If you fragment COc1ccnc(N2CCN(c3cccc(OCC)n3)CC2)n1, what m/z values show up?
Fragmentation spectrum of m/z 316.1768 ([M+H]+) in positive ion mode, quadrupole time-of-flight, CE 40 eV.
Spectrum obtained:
strong (>30%): 137.0719 [C7H9N2O+] 152.0827 [C7H10N3O+]
medium (5-30%): 94.0296 [C5H4NO+] 95.0612 [C5H7N2+] 109.0404 [C5H5N2O+] 124.0877 [C6H10N3+] 163.0861 [C9H11N2O+] 178.0981 [C9H12N3O+]
